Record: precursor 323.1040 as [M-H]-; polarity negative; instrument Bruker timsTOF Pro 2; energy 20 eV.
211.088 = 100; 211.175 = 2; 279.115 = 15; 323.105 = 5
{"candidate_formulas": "C18H16N2O4 (+0.8 ppm), C16H18F2N2OS (+1.5 ppm), C15H17FN2O5 (-2.7 ppm), C13H16F4N2O3 (+4.8 ppm), C19H17FN2S (+5.0 ppm); 63 CHNOPSFCl formulas within 10 ppm", "formula": "C18H16N2O4", "fragments": "279.115 C17H15N2O2-; 211.088 C13H11N2O-", "neutral_losses": "CO2 (carbon dioxide) to 279.115", "smiles": "C(=O)(O)C1(C(=O)Nc2cccc(-c3ccc4c(c3)CCO4)n2)CC1"}
